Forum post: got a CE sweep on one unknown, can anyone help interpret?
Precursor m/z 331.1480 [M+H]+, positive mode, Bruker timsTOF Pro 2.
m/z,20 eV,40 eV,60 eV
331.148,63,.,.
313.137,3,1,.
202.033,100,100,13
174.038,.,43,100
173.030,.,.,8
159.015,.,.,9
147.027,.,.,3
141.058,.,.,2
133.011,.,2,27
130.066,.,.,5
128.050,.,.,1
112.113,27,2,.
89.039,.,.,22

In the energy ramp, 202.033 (C11H8NOS+) starts as the base peak and 174.038 (C10H8NS+) ends as it.
Question: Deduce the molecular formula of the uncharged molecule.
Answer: C18H22N2O2S
Question: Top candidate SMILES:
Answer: Cc1nc(-c2ccc(C(=O)N3CCCCCC3CO)cc2)cs1
